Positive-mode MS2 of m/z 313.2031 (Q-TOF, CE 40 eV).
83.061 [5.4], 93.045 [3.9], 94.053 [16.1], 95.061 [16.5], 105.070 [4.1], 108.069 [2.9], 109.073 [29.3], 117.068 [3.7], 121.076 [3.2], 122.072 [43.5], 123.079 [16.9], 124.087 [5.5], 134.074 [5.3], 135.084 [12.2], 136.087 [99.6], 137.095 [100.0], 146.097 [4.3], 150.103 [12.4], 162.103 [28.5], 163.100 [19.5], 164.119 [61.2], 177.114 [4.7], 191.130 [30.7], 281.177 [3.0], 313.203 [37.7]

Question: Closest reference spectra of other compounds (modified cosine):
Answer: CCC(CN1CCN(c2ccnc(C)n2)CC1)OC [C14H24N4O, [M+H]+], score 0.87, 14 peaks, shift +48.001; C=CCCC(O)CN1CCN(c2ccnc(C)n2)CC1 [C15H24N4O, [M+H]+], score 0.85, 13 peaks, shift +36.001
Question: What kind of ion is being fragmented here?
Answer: [M+H]+
Question: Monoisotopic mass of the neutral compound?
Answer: 312.1950
Question: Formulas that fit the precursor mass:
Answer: C18H24N4O (+2.6 ppm), C10H28N6O3S (+4.7 ppm), C14H30ClFN2O2 (-6.9 ppm), C15H30F2O2S (+7.6 ppm); 19 CHNOPSFCl formulas within 10 ppm
Question: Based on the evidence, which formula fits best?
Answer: C18H24N4O
Question: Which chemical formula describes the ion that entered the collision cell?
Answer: C18H25N4O+
Question: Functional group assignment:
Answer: methoxy; tertiary amine; benzene ring; piperazine; pyrimidine
Question: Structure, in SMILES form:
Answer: COC(CN1CCN(c2ccnc(C)n2)CC1)c1ccccc1
Question: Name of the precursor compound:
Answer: 4-[4-(2-methoxy-2-phenylethyl)piperazin-1-yl]-2-methylpyrimidine
